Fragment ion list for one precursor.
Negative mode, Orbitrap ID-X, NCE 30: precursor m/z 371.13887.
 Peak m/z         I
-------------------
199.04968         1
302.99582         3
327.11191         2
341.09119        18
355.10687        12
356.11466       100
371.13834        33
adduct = [M-H]-
formula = C23H20N2O3
class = Diphenylethers
smiles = COc1cc2nccc(Nc3cccc(Oc4ccccc4)c3)c2cc1OC
